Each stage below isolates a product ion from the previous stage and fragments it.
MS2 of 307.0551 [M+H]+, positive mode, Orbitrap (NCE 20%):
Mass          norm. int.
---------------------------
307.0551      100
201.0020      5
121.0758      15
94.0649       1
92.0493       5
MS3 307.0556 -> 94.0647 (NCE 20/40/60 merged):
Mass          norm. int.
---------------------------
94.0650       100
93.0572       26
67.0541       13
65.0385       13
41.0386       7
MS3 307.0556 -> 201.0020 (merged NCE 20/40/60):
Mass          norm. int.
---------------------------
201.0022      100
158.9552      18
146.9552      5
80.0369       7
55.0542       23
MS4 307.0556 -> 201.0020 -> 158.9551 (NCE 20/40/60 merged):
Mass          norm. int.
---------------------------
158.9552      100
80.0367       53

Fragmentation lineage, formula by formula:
C13H16BrN4+ -(C7H8BrN3)-> C6H8N+
C13H16BrN4+ -(C6H6N2)-> C7H10BrN2+ -(C3H6)-> C4H4BrN2+
Formula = C13H15BrN4
Smiles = Brc1cnn(CC2CN(Cc3cccnc3)C2)c1
